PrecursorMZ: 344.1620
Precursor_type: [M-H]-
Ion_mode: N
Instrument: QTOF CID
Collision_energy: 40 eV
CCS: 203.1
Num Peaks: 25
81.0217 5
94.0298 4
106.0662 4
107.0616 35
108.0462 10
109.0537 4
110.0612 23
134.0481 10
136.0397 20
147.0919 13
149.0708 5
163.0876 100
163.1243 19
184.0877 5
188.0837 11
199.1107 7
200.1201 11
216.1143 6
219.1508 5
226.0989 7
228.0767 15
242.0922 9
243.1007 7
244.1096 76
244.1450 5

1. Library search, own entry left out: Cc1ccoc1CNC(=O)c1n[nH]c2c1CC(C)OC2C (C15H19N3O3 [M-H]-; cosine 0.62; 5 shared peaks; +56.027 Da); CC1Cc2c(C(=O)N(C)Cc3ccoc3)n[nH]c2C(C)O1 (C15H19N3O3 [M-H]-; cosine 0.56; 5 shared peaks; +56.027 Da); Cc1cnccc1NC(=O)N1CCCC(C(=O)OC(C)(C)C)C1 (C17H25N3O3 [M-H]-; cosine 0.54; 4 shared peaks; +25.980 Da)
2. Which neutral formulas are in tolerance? C18H23N3O4 (+1.2 ppm), C19H19N7 (-2.7 ppm), C9H28N7O3PS (-5.6 ppm), C12H28ClN3O6 (+7.6 ppm), C11H28N3O7P (+8.1 ppm); 48 CHNOPSFCl formulas within 10 ppm
3. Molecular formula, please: C18H23N3O4
4. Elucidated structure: Cc1oc(CNC(=O)c2cc(C3CC3)n(C(C)(C)C)n2)cc1C(=O)O
